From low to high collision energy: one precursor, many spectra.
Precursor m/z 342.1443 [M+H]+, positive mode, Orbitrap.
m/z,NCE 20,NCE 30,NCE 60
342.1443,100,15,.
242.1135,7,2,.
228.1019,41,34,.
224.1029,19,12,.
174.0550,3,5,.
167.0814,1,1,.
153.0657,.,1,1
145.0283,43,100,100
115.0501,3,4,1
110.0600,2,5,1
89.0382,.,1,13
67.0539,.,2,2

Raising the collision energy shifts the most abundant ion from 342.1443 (C18H20N3O4+) to 145.0283 (C9H5O2+).
For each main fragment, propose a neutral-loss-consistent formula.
228.1019 C14H14NO2+; 224.1029 C10H14N3O3+; 145.0283 C9H5O2+; 89.0382 C7H5+
What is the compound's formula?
C18H19N3O4
Deduced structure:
CN1C(=O)CN(C2CCN(C(=O)c3cc4ccccc4o3)CC2)C1=O
Any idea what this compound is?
1-[1-(1-benzofuran-2-carbonyl)piperidin-4-yl]-3-methylimidazolidine-2,4-dione
